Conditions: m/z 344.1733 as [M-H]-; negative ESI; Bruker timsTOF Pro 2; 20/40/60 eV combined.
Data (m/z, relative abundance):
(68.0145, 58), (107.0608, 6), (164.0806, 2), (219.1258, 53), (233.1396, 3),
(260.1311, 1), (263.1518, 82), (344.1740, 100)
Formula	C17H23N5O3
Smiles	CC1Cc2c(C(=O)N3CCN(Cc4ccon4)CC3)n[nH]c2C(C)O1
